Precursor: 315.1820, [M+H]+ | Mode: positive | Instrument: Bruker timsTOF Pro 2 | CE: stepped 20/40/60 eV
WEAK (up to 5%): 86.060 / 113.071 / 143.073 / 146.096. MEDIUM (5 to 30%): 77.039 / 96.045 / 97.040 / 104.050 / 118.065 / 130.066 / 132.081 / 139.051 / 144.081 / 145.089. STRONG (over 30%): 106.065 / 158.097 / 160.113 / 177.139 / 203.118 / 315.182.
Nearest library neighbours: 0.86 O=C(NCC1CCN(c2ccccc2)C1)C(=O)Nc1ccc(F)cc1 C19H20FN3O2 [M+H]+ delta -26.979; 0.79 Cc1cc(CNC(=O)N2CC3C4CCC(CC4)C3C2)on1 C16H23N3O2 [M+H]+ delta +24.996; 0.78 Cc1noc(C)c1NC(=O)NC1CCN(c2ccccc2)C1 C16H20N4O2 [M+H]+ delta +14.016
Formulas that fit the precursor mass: C17H22N4O2 (+1.4 ppm), C11H28Cl2N6 (-1.7 ppm), C14H23FN4O3 (-2.2 ppm), C16H27ClN2O2 (-4.4 ppm); 28 CHNOPSFCl formulas within 10 ppm
What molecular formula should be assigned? C17H22N4O2
Annotated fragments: 203.118 C12H15N2O+, 177.139 C11H17N2+, 160.113 C11H14N+, 158.097 C11H12N+, 139.051 C6H7N2O2+, 132.081 C9H10N+, 106.065 C7H8N+, 104.050 C7H6N+
What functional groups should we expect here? aniline nitrogen; urea; benzene ring; pyrrolidine
Assigned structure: Cc1noc(C)c1NC(=O)NCC1CCN(c2ccccc2)C1
